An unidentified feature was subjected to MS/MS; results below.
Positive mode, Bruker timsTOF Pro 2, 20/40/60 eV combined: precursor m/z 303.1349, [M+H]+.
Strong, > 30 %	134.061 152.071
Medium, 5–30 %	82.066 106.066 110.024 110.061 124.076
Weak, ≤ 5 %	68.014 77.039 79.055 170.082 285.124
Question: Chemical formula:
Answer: C16H18N2O4
Question: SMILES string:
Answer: Cc1ccc(C(=O)O)cc1NC(=O)c1nc(C(C)C)oc1C
